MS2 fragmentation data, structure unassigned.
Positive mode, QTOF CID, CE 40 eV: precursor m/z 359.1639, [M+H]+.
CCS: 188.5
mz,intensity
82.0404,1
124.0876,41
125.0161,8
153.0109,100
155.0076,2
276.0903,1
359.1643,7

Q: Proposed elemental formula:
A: C19H23ClN4O
Q: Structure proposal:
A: Cc1cc(Cl)ccc1C(=O)N1CCCCC1c1nnc2n1CCCC2
